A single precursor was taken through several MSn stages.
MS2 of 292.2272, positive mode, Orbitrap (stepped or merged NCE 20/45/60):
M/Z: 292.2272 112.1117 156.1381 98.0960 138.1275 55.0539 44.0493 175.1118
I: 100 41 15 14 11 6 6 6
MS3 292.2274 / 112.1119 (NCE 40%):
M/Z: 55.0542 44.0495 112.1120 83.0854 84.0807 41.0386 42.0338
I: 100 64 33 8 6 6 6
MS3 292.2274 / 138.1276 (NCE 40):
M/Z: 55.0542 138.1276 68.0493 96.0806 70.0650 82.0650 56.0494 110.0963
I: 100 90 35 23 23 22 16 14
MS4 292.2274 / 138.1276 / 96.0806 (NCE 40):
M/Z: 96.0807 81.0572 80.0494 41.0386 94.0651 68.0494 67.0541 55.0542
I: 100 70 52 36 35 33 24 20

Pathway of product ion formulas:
C18H30NO2+, minus C11H16O2 gives C7H14N+
C18H30NO2+, minus C9H14O2 gives C9H16N+, minus C3H6 gives C6H10N+
State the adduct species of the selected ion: [M+H]+. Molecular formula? C18H29NO2. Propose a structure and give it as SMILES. Cc1cc(C)c(C)c(OCC(O)CN2CCCCC2C)c1. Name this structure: 3-(2-Methyl-1-piperidyl)-1-(2,3,5-trimethylphenoxy)-2-propanol.
